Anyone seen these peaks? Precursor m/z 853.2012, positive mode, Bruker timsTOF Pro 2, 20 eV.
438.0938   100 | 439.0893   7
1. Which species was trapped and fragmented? [2M+Na]+
2. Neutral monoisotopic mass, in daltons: 415.1056
3. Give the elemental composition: C20H13F4N5O
